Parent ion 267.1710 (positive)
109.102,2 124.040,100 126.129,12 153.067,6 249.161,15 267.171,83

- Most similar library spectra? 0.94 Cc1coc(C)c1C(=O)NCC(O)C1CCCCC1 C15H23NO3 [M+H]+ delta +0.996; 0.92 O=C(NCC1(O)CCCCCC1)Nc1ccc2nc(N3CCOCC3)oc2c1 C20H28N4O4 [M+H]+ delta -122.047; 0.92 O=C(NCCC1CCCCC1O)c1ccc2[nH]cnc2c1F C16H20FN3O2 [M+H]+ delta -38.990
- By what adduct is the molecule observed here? [M+H]+
- What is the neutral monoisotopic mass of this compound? 266.1630
- Possible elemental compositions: C7H22N8OS (0.0 ppm), C14H22N2O3 (+2.6 ppm), C12H24F2N2S (+3.4 ppm); 12 CHNOPSFCl formulas within 10 ppm
- Molecular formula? C14H22N2O3
- Which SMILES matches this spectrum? CCCC1(CO)CCN(C(=O)c2ncoc2CC)C1
- Instrument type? Bruker timsTOF Pro 2
- Energy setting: stepped 20/40/60 eV
- Collision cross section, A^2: 160.8
